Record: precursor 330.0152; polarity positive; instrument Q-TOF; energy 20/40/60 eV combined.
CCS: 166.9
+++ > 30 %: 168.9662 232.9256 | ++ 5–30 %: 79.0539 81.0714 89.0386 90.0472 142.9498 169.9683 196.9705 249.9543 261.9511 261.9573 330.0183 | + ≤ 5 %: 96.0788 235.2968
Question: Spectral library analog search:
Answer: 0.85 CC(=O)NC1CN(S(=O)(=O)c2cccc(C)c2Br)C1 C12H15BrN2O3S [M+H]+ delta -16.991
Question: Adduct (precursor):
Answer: [M+H-H2O]+
Question: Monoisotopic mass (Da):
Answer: 347.0191
Question: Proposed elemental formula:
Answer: C13H18BrNO3S
Question: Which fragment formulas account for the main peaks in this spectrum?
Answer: 249.9543 C7H9BrNO2S+; 232.9256 C7H6BrO2S+; 168.9662 C7H6Br+; 90.0472 C7H6+; 89.0386 C7H5+; 81.0714 C6H9+; 79.0539 C6H7+
Question: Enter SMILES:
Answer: Cc1ccc(Br)c(S(=O)(=O)NCC2CCCC2O)c1
